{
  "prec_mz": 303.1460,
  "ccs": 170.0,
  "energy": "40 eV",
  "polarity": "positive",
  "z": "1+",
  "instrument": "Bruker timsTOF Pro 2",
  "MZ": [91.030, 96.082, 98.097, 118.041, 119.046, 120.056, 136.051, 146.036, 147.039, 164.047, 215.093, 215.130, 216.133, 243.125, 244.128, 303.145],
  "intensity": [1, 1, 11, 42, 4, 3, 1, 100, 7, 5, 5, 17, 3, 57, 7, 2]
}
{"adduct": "[M+H]+", "formula": "C15H18N4O3", "groups": "ester, amide, methoxy, pyridine, piperidine, imidazole", "smiles": "COC(=O)C1CC(C)CCN1C(=O)c1ccnc2[nH]cnc12"}
